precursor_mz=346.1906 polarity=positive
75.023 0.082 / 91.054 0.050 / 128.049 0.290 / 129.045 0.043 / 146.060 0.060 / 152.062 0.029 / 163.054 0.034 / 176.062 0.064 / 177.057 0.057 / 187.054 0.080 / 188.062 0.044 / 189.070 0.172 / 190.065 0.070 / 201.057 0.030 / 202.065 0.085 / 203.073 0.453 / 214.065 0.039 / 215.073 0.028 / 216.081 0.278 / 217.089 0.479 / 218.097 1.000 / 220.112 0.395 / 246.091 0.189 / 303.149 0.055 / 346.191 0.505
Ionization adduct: [M+H]+
Formula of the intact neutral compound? C22H23N3O
Can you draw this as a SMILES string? Cc1cccc(-c2cc(C(=O)N3CCN(C)CC3)c3ccccc3n2)c1
Which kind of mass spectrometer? Orbitrap ID-X, MSn scans merged into one pseudo-MS2
Which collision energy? stepped or merged NCE 20/40/45/60
